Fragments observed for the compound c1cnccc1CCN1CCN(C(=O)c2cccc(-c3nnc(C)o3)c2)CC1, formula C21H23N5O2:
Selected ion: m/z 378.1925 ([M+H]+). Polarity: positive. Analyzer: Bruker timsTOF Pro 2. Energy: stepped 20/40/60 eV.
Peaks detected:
mass,int
90.0340,11
98.0856,4
118.0295,15
146.0240,6
159.0560,19
187.0505,90
230.0932,13
256.1095,4
285.1354,100
378.1932,18
